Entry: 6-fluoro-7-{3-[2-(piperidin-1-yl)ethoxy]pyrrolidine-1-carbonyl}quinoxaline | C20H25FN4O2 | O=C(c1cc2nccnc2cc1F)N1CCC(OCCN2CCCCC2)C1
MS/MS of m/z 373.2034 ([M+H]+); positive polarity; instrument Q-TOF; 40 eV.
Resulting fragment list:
above 30% of base peak: m/z 112.113 [C7H14N+]; 175.031 [C9H4FN2O+]; 373.205 [C20H26FN4O2+]
5-30%: m/z 244.089 [C13H11FN3O+]
below 5%: m/z 84.082 [C5H10N+]; 130.123 [C7H16NO+]
CCS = 185.5
